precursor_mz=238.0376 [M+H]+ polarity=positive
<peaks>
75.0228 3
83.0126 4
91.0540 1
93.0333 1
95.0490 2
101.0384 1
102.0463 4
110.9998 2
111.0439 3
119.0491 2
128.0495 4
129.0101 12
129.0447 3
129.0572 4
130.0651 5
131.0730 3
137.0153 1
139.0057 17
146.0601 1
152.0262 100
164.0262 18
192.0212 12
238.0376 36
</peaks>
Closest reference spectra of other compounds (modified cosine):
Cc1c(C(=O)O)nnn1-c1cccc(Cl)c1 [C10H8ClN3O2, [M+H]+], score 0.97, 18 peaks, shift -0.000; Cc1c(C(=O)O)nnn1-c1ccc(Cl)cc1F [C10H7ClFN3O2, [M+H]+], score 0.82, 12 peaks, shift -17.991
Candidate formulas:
C10H8ClN3O2 (-0.8 ppm), C8H4FN5O3 (+2.1 ppm), C8H12FNO2S2 (+4.1 ppm), C5H11ClF3N3S (-4.7 ppm), C6H9FN3O4P (-4.8 ppm); 10 CHNOPSFCl formulas within 5 ppm
What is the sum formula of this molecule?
C10H8ClN3O2
Structure, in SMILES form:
Cc1c(C(=O)O)nnn1-c1ccccc1Cl
Instrument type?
Orbitrap ID-X
Which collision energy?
merged NCE 20/30/60
